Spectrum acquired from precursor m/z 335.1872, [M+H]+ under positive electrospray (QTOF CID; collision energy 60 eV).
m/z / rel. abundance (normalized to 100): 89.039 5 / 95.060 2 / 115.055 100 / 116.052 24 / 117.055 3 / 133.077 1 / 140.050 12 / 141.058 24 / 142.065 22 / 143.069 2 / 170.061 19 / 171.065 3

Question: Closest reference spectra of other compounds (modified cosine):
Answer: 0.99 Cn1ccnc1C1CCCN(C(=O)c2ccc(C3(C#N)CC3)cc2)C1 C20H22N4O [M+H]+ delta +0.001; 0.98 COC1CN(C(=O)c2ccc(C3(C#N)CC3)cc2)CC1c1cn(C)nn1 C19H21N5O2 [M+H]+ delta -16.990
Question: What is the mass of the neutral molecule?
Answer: 334.1794
Question: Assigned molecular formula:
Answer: C20H22N4O
Question: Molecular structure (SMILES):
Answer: Cn1nccc1C1CCCN(C(=O)c2ccc(C3(C#N)CC3)cc2)C1
